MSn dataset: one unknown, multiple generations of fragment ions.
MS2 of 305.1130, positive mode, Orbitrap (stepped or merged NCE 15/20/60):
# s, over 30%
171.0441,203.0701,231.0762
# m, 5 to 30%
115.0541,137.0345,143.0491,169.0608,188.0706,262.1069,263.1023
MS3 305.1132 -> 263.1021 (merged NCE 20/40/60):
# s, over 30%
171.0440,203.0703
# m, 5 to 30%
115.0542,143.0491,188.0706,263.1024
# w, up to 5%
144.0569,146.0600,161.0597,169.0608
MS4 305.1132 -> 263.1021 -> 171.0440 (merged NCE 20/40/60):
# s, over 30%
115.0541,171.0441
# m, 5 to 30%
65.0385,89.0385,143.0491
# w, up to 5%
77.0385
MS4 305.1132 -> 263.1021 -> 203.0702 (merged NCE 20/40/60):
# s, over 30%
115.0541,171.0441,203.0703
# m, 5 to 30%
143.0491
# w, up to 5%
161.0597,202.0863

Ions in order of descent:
C15H17N2O5+ -(C2H2O)-> C13H15N2O4+ -(C2H8N2O2)-> C11H7O2+
C15H17N2O5+ -(C2H2O)-> C13H15N2O4+ -(CH4N2O)-> C12H11O3+
Which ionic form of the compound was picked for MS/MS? [M+H]+
Based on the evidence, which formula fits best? C15H16N2O5
Which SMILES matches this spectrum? COC(=O)C1C2c3ccccc3OC1(C)NC(=O)N2C(C)=O
Compound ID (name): (Chimeric precursor selection)
